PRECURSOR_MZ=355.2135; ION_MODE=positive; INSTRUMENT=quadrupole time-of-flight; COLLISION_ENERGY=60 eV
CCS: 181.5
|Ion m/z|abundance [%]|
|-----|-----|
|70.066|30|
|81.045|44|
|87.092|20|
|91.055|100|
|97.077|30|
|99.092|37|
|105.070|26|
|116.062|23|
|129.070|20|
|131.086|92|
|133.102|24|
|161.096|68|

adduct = [M+H]+
diagnostic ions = 91.055 = benzyl/tropylium
formula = C20H26N4O2
rdbe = 10
smiles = O=C(COc1ccc2c(c1)CCCC2)N1CCN(Cc2ncc[nH]2)CC1
